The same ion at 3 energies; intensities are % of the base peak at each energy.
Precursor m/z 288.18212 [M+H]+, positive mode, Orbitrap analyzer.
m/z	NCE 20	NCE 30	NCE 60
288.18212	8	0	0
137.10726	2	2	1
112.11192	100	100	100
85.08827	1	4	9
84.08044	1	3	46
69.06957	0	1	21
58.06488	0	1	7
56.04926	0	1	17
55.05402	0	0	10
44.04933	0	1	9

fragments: 112.11192 C7H14N+; 84.08044 C5H10N+; 69.06957 C5H9+; 56.04926 C3H6N+; 55.05402 C4H7+
formula: C15H21N5O
smiles: OCc1cccc(-c2cn(CCN3CCCCC3)nn2)n1
